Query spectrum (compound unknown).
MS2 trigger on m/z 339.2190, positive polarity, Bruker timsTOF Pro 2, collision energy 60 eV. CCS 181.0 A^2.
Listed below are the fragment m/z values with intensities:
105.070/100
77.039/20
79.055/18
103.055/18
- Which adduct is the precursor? [M+H]+
- Can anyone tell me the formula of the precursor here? C20H27N4O+
- Product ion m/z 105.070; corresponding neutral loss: C12H18N4O
- What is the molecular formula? C20H26N4O
- Best-matching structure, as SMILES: CCc1ncncc1C(=O)N1CCCN(Cc2ccc(C)cc2)CC1
